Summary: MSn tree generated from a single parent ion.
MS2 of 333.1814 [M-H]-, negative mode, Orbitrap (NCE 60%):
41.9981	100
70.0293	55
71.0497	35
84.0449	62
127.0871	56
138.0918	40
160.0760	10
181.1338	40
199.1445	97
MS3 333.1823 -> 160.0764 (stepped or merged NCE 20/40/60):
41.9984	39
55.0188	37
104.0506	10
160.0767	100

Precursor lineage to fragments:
C18H25N2O4- -(C8H15NO3)-> C10H10NO-
1. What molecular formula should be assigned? C18H26N2O4
2. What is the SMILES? CC(C)C1CN(C(C)C(=O)NCc2ccc(C(=O)O)cc2)CCO1
